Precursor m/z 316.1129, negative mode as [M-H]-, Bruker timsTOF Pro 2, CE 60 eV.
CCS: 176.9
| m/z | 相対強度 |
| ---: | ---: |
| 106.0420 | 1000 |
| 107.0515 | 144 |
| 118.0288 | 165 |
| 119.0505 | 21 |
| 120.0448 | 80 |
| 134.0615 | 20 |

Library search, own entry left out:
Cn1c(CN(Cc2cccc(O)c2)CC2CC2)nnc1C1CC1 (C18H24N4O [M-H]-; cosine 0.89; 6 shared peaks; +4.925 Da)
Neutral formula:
C16H19N3O2S
Which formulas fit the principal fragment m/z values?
120.0448 C7H6NO-, 118.0288 C7H4NO-, 107.0515 C7H7O-
Loss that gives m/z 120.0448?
C9H12N2OS
Connectivity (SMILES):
Cc1nc(CNC(=O)N(Cc2cccc(O)c2)C2CC2)cs1
Assigned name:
1-cyclopropyl-1-[(3-hydroxyphenyl)methyl]-3-[(2-methyl-1,3-thiazol-4-yl)methyl]urea
